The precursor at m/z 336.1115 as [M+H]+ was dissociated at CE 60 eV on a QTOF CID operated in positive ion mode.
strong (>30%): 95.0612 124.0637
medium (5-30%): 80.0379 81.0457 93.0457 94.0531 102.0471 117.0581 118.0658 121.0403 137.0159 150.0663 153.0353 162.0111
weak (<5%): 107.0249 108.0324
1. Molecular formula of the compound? C16H18ClN3O3
2. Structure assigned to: N-[2-(2-chlorophenyl)-2-methoxyethyl]-5H,6H,8H-imidazo[2,1-c][1,4]oxazine-3-carboxamide
3. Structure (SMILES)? COC(CNC(=O)c1cnc2n1CCOC2)c1ccccc1Cl
